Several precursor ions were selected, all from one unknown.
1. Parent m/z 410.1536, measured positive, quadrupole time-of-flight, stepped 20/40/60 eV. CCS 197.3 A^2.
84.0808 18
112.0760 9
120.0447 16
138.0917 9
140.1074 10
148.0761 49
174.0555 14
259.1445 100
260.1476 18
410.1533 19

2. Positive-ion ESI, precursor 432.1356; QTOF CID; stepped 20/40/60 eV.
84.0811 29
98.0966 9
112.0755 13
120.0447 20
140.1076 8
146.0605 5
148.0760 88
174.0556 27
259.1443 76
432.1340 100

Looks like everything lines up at 409.1463 from 410.1536 as [M+H]+, 409.1464 from 432.1356 as [M+Na]+ neutral.
So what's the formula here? C22H23N3O3S. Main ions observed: from the [M+Na]+ precursor, 259.1443 C15H19N2O2+; 148.0760 C9H10NO+; 120.0447 C7H6NO+; 112.0755 C6H10NO+; 84.0811 C5H10N+. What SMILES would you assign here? O=C(C1CN(Cc2cc(-c3cccs3)on2)c2ccccc2O1)N1CCCCC1. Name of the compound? 2-(piperidine-1-carbonyl)-4-{[5-(thiophen-2-yl)-1,2-oxazol-3-yl]methyl}-3,4-dihydro-2H-1,4-benzoxazine.
